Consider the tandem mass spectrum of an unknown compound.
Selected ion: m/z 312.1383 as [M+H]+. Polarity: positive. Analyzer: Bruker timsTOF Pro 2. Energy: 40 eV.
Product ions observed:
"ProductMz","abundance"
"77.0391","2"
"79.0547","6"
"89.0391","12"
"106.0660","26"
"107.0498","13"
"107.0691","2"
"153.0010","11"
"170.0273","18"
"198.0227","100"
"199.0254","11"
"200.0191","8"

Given [M+H]+, one obtains M = 312.1383 - 1.0073 = 311.1310 Da.
The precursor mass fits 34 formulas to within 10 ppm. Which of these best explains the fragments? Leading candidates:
C14H19ClFN5 -0.9 ppm, 76%
C12H15F2N7O +1.3 ppm, 91%
C14H21N3O3S +2.1 ppm, 91%
C15H14FN7 +5.0 ppm, 85%
C8H22N7O2PS +5.4 ppm, 80%
In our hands C14H21N3O3S and C12H15F2N7O covered the product ions equally; we went with C14H21N3O3S (+2.1 ppm, RDBE 6).
Annotated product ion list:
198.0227 C8H8NO3S+, loss of C6H14N2
170.0273 C7H8NO2S+, loss of C7H14N2O
153.0010 C7H5O2S+, loss of C7H17N3O
106.0660 C7H8N+, loss of C7H14N2O3S
89.0391 C7H5+, loss of C7H17N3O3S
79.0547 C6H7+, loss of C8H15N3O3S
Fragment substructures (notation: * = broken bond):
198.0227 *C(=O)c1cc(S(N)(=O)=O)ccc1C
170.0273 *c1cc(S(N)(=O)=O)ccc1C
153.0010 *c1cc(S(*)(=O)=O)ccc1C
89.0391 *c1ccc(C)c(*)c1
The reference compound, Cc1ccc(S(N)(=O)=O)cc1C(=O)N1CCN(C)CC1C, has the formula C14H21N3O3S.
